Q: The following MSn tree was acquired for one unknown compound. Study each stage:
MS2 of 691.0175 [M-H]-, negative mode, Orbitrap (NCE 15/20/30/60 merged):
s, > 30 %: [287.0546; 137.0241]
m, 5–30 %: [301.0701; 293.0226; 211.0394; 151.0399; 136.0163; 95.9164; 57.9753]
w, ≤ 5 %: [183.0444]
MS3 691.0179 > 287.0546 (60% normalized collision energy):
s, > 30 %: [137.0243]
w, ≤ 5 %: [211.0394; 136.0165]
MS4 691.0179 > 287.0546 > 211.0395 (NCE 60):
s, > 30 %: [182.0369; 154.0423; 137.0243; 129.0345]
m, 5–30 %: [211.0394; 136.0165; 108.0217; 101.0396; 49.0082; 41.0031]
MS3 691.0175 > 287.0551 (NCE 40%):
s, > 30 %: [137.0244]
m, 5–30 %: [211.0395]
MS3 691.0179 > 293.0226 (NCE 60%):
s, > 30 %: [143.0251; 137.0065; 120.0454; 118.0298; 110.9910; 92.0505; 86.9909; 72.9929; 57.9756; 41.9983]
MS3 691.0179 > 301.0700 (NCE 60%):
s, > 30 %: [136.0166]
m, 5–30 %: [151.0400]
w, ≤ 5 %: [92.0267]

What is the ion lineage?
C28H23N2O11S4- -(C16H14O6S3)-> C12H9N2O5S-
What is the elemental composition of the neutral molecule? C28H24N2O11S4. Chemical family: Benzenoids > Benzene and substituted derivatives > Diphenylethers. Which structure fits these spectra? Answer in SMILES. COc1ccc(C(=O)OC2C=COC=C3C2N2C(=O)C4(OC)SSSSC2(C(=O)N4C)C3O)cc1Oc1cc(C=O)ccc1O.
